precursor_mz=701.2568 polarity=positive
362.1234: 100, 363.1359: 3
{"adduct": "[2M+Na]+", "formula": "C17H17N5O3", "smiles": "Cc1nc(COc2cccc(C(=O)N3CCc4[nH]ncc4C3)c2)no1", "instrument": "Bruker timsTOF Pro 2", "collision_energy": "stepped 20/40/60 eV", "ccs": "251.6"}
